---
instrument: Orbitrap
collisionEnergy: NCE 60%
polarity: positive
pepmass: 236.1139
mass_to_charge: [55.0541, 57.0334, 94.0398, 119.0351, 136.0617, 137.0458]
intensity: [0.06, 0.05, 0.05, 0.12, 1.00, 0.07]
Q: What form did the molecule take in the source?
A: [M+H]+
Q: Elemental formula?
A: C10H13N5O2
Q: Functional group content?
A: alcohol; imidazole; pyrimidine
Q: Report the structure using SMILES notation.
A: Nc1ncnc2c1ncn2C1CCC(CO)O1
Q: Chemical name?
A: 2',3'-Dideoxyadenosine
